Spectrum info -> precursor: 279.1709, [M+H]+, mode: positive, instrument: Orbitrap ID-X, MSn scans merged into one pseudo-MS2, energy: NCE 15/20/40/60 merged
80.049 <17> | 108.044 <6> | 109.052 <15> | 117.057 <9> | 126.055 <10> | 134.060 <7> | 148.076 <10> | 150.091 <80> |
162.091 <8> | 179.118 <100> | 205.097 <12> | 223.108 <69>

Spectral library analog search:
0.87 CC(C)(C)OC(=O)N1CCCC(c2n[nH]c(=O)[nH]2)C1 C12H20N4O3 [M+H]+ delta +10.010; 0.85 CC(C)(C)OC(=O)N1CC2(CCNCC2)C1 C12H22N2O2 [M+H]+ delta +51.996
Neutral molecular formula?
C15H22N2O3
Precursor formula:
C15H23N2O3+
RDBE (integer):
6
functional_groups:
carbamate, pyridine, piperidine
Structure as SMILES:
CC(C)(C)OC(=O)N1CCCC(c2cccc(=O)[nH]2)C1
